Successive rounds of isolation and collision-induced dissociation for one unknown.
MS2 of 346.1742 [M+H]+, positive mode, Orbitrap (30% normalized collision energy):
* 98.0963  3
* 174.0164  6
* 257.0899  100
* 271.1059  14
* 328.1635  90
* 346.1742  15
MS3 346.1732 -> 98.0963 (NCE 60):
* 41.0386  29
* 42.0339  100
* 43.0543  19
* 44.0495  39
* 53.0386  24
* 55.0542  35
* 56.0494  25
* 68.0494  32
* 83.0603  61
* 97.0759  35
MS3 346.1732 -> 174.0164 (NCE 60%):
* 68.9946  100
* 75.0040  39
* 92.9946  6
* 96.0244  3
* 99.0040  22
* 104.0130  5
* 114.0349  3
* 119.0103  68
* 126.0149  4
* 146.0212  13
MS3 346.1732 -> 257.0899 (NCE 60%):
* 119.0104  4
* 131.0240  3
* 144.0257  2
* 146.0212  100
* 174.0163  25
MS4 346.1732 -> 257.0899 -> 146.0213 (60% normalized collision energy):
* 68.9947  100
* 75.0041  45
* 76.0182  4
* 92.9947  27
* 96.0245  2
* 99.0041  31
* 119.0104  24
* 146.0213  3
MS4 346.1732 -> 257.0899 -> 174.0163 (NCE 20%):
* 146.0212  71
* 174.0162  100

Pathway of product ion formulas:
C16H23F3N3O2+ -(C10H11F3N2O2)-> C6H12N+
C16H23F3N3O2+ -(C9H20N2O)-> C7H3F3NO+
C16H23F3N3O2+ -(C4H11NO)-> C12H12F3N2O+ -(C6H9NO)-> C6H3F3N+
C16H23F3N3O2+ -(C4H11NO)-> C12H12F3N2O+ -(C5H9N)-> C7H3F3NO+
1. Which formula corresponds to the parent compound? C16H22F3N3O2
2. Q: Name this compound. 2-methyl-1-{2-methyl-4-[3-(trifluoromethyl)pyridine-4-carbonyl]piperazin-1-yl}propan-2-ol
3. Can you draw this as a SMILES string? CC1CN(C(=O)c2ccncc2C(F)(F)F)CCN1CC(C)(C)O
